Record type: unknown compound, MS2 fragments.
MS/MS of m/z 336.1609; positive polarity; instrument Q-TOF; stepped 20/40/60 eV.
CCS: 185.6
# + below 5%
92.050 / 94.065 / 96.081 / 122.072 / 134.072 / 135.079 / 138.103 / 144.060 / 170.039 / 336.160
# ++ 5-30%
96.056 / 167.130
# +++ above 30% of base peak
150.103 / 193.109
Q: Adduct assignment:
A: [M+H]+
Q: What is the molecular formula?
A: C14H21N7OS
Q: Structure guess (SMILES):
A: C1CCCCn2c1nnc2CNC(=O)Nc1nnc(CCC)s1
